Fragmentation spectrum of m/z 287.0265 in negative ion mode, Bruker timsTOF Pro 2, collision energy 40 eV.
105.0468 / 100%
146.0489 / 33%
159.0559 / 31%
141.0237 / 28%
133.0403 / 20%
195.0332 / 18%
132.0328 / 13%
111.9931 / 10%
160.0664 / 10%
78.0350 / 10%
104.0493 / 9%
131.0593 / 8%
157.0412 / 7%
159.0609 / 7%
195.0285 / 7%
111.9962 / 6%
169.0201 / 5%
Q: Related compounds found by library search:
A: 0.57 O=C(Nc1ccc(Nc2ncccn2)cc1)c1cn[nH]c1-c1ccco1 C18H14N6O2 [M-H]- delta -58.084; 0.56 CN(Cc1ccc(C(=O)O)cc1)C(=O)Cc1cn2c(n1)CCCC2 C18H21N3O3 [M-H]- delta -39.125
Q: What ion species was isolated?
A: [M-H]-
Q: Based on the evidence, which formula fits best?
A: C11H13ClN2O3S
Q: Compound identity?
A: 2-[(4-chloropyridin-2-yl)formamido]-4-(methylsulfanyl)butanoic acid
Q: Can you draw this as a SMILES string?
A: CSCCC(NC(=O)c1cc(Cl)ccn1)C(=O)O
